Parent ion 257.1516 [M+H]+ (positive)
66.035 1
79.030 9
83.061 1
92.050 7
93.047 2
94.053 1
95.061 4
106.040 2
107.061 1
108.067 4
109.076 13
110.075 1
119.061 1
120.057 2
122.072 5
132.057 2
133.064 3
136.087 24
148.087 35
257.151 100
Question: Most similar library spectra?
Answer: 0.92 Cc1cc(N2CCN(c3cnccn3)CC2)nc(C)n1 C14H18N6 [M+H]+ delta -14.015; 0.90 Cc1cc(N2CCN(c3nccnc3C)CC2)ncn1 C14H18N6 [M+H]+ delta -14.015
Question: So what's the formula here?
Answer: C13H16N6
Question: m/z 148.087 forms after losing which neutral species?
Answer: C5H7N3
Question: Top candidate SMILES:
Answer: C1CN(c2cc(C)ncn2)CCN1c1cnccn1
Question: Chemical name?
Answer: 4-methyl-6-[4-(pyrazin-2-yl)piperazin-1-yl]pyrimidine
Question: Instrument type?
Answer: Bruker timsTOF Pro 2
Question: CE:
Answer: 20/40/60 eV combined
Question: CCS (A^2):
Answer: 162.7
